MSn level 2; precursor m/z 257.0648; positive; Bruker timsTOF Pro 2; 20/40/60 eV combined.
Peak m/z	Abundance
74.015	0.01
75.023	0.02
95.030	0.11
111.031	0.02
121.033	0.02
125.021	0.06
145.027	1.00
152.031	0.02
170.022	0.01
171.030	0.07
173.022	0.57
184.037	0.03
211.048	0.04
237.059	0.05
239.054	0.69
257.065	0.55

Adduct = [M+H]+
Formula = C10H7F3N4O
Fragments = 239.054 C10H6F3N4+, 173.022 C8H4F3O+, 145.027 C7H4F3+
Name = N-(4H-1,2,4-triazol-3-yl)-3-(trifluoromethyl)benzamide
Smiles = c1(C(F)(F)F)cccc(C(=O)Nc2nnc[nH]2)c1
